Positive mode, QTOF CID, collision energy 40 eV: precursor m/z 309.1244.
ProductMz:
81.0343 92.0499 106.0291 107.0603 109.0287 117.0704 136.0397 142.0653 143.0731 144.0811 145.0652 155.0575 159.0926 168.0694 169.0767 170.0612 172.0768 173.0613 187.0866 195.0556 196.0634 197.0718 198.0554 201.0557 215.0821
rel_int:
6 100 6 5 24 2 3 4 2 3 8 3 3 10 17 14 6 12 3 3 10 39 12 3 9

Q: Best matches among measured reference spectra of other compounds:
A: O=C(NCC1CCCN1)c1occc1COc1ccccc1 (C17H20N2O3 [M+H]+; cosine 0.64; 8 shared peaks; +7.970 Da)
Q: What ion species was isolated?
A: [M+H]+
Q: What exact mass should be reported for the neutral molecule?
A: 308.1161
Q: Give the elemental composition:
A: C18H16N2O3
Q: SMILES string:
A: c1ccccc1OCc1ccoc1C(=O)NCc1ccccn1
